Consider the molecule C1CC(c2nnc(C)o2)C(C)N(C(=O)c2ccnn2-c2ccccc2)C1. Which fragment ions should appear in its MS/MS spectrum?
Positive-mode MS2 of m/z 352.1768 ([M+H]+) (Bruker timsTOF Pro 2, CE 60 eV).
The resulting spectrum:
HIGH [30-100%] | 116.050 / 171.056 [C10H7N2O+]
MID [5-30%] | 89.039 / 130.029 / 142.053 [C9H6N2+] / 143.061 [C9H7N2+] / 144.045 / 145.041 [C8H5N2O+]
